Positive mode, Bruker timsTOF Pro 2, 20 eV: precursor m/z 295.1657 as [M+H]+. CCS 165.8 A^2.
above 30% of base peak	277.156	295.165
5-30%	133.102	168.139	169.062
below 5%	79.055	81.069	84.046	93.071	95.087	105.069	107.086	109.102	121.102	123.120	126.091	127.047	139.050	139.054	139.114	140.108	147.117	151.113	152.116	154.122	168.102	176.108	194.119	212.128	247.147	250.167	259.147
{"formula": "C15H22N2O4", "smiles": "Cc1conc1C(=O)N1CC2(CCOCC2)CCC1CO", "name": "[2-(4-methyl-1,2-oxazole-3-carbonyl)-9-oxa-2-azaspiro[5.5]undecan-3-yl]methanol"}
